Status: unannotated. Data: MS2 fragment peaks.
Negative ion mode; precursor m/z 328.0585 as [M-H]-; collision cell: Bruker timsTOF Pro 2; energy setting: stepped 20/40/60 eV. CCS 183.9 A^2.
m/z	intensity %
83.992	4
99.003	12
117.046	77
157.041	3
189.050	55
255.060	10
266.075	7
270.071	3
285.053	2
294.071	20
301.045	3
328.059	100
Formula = C16H15N3OS2
Smiles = Cc1csc(-c2ccc(NC(=O)CCc3nccs3)cc2)n1
